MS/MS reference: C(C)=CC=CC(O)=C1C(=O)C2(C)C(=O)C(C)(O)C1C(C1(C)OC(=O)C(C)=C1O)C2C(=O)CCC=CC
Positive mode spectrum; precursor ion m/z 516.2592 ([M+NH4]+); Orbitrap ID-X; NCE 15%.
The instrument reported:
499.2312	4	C28H35O8+
481.2225	100	C28H33O7+
367.1537	5	C22H23O5+
353.1747	10	C22H25O4+
95.0487	3	C6H7O+
